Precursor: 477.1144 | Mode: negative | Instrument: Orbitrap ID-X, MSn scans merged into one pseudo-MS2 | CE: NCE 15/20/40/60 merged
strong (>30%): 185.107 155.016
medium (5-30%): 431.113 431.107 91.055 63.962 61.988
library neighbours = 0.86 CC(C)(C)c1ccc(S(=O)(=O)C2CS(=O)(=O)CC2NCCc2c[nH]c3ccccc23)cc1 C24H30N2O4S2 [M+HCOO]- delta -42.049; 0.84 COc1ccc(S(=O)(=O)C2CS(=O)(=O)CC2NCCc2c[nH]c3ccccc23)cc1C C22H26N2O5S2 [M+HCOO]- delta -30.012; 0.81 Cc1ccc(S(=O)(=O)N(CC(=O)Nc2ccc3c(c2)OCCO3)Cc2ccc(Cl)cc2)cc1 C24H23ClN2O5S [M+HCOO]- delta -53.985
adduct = [M+HCOO]-
neutral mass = 432.1177
formula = C21H24N2O4S2
fragments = 431.107 C21H23N2O4S2-, 185.107 C12H13N2-, 155.016 C7H7O2S-, 91.055 C7H7-, 63.962 O2S-
smiles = Cc1ccc(S(=O)(=O)C2CS(=O)(=O)CC2NCCc2c[nH]c3ccccc23)cc1
